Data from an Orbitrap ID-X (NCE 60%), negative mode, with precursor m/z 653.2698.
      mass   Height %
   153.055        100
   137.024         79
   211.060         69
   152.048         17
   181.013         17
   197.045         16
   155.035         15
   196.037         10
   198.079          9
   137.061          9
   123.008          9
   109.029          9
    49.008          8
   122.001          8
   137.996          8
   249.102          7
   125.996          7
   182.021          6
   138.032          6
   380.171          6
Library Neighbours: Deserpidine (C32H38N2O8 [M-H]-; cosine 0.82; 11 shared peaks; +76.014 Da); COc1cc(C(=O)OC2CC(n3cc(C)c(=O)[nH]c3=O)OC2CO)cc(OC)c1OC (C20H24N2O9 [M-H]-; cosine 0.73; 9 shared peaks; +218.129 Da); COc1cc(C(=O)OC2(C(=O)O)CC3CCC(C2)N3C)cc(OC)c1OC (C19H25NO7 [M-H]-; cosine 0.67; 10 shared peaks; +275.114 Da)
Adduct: [M+HCOO]-
Formula: C33H40N2O9
Fragments: 211.060 C10H11O5-; 197.045 C9H9O5-; 155.035 C7H7O4-; 153.055 C8H9O3-; 152.048 C8H8O3-
Class: Yohimbine alkaloids
Smiles: COC(=O)C1C2CC3c4[nH]c5cc(OC)ccc5c4CCN3CC2CC(OC(=O)c2cc(OC)c(OC)c(OC)c2)C1OC
Name: reserpine
Reported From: Rauvolfia serpentina, Rauvolfia verticillata, Alstonia constricta, Vinca minor and 10 more
